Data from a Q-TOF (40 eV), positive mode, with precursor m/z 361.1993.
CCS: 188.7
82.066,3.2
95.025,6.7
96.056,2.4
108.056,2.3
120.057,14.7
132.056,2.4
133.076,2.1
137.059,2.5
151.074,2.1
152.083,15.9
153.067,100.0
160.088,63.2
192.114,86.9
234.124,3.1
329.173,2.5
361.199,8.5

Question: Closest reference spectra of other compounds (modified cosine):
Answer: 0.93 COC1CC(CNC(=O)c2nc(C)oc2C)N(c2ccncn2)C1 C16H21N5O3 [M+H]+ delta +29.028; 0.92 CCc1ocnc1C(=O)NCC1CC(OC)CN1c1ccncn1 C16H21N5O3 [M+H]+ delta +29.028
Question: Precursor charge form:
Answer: [M+H]+
Question: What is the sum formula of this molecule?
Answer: C17H24N6O3
Question: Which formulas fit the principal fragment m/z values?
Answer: 192.114 C10H14N3O+, 160.088 C9H10N3+, 153.067 C7H9N2O2+, 152.083 C7H10N3O+, 120.057 C6H6N3+
Question: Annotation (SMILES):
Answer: O(C)CCn1ccc(C(=O)NCC2CC(OC)CN2c2ccncn2)n1
